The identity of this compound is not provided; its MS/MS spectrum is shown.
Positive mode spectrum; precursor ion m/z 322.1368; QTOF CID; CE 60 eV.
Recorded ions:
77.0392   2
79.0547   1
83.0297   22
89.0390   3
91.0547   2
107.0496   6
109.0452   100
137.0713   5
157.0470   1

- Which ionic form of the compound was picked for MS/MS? [M+H]+
- Elemental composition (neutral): C16H17F2N3O2
- What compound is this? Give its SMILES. n1(Cc2ccccc2OC(F)F)cnc2c(c1=O)CCNCC2
- Annotated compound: 3-{[2-(difluoromethoxy)phenyl]methyl}-3H,4H,5H,6H,7H,8H,9H-pyrimido[4,5-d]azepin-4-one
